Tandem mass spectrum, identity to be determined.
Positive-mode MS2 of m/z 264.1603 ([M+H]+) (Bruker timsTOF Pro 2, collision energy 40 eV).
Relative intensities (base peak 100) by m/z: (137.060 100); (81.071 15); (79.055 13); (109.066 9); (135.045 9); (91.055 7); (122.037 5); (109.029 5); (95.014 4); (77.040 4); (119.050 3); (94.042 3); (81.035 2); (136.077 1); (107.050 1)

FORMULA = C15H21NO3
SMILES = CC(C)c1occc1C(=O)N1CC(C2CCOC2)C1
